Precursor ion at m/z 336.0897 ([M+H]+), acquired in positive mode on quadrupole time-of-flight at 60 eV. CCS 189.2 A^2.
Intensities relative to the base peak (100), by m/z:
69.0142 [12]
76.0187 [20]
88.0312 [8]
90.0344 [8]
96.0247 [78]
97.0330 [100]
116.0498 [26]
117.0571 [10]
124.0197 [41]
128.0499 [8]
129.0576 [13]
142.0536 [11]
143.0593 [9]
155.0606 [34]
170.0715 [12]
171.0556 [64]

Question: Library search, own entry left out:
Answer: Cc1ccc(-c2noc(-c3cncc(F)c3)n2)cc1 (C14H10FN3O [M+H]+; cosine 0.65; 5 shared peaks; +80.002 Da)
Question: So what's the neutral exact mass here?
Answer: 335.0819
Question: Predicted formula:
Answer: C17H10FN5O2
Question: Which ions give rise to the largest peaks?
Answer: 97.0330 C5H4FN+; 96.0247 C5H3FN+; 76.0187 C5H2N+
Question: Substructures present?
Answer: benzene ring; pyridine; pyrimidine; aryl fluoride
Question: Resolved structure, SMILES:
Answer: Fc1cnccc1-c1nc(-c2ccc(Oc3ncccn3)cc2)no1
